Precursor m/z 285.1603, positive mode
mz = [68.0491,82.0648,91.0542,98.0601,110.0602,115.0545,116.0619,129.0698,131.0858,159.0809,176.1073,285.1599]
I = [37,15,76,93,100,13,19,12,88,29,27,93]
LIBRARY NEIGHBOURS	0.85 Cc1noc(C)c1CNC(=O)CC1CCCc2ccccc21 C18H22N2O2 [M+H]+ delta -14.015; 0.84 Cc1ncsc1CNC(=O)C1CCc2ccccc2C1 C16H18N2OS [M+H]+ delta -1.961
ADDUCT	[M+H]+
CANDIDATE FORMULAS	C10H20N8S (-0.5 ppm), C17H20N2O2 (+1.9 ppm), C7H18F2N8O2 (+3.3 ppm), C15H25O3P (-3.9 ppm), C16H25ClO2 (-4.5 ppm); 23 CHNOPSFCl formulas within 10 ppm
FORMULA	C17H20N2O2
DIAGNOSTIC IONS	91.0542 = benzyl/tropylium
GROUPS	amide; benzene ring
SMILES	Cc1noc(C)c1CNC(=O)C1CC(c2ccccc2)C1
INSTRUMENT	Bruker timsTOF Pro 2
COLLISION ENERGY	20/40/60 eV combined
CCS	167.1
